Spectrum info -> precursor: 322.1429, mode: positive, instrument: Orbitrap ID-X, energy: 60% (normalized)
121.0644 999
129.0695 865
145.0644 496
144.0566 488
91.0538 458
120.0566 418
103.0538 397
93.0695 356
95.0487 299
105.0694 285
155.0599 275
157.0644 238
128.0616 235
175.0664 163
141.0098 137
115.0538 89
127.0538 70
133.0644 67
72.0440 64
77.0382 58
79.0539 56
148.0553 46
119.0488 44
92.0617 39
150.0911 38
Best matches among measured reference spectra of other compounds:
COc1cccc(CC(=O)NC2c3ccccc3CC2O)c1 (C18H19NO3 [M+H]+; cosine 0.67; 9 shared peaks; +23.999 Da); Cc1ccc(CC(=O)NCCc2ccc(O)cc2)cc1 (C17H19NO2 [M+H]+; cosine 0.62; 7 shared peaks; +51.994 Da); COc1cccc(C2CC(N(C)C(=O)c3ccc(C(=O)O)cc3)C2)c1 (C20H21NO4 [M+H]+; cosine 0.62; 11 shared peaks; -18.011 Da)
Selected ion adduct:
[M+H]+
Possible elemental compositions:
C12H23N3O5S (-0.7 ppm), C7H22Cl2FN9 (-0.9 ppm), C15H28ClNS2 (+1.4 ppm), C20H19NO3 (-2.7 ppm), C14H24ClNO5 (+4.1 ppm); 21 CHNOPSFCl formulas within 5 ppm
Molecular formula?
C20H19NO3
Any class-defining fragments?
91.0538 = benzyl/tropylium
Structure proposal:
O=C(COc1ccc2ccccc2c1)NCCc1cccc(O)c1
